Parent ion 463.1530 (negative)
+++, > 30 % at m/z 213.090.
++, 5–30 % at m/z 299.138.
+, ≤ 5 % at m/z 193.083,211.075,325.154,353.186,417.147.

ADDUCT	[M+HCOO]-
NEUTRAL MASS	418.1538
CANDIDATE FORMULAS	C19H25F3N2O3S (+2.4 ppm), C30H20F2 (+3.6 ppm), C27H24F2S (-4.5 ppm); 175 CHNOPSFCl formulas within 10 ppm
FORMULA	C19H25F3N2O3S
SMILES	O=C(NCCN1CCS(=O)(=O)CC1)C1(c2cccc(C(F)(F)F)c2)CCCC1
INSTRUMENT	Bruker timsTOF Pro 2
COLLISION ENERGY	40 eV
CCS	197.7
